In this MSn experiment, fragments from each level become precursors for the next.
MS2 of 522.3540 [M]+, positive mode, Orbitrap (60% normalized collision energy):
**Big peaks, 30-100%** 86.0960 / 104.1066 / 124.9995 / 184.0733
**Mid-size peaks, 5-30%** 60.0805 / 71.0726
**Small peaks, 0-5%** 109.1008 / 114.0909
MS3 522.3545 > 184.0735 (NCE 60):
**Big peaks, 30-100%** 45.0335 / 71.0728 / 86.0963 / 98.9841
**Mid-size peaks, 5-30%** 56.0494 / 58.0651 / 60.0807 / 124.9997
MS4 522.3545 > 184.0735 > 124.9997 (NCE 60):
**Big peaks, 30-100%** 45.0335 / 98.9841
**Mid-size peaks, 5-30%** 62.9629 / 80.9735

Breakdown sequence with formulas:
C26H53NO7P+ -(C21H38O3)-> C5H15NO4P+ -(C3H9N)-> C2H6O4P+
1. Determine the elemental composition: C26H53NO7P+
2. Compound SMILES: C(C=CCCCCCCCC)CCCCCCC(=O)OCC(O)COP(=O)(O)OCC[N+](C)(C)C
3. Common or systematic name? 1-Oleoylglycerophosphocholine
